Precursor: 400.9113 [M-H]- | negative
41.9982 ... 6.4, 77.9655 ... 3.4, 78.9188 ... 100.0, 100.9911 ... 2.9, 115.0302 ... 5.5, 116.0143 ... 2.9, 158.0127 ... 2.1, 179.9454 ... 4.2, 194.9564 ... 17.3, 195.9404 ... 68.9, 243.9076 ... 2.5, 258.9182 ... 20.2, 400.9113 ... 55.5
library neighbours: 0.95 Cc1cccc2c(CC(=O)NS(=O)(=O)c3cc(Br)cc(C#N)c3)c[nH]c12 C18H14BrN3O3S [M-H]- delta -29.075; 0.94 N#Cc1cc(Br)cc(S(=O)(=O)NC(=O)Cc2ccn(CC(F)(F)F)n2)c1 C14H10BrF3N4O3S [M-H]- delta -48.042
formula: C12H8BrClN4O3S
fragments: 258.9182 C7H4BrN2O2S-, 179.9454 C7H3BrN-, 78.9188 Br-, 77.9655 NO2S-, 41.9982 CNO-
smiles: N#Cc1cc(Br)cc(S(=O)(=O)NC(=O)Cn2cc(Cl)cn2)c1
instrument: Orbitrap ID-X, MSn scans merged into one pseudo-MS2
collision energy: stepped or merged NCE 20/40/45/60
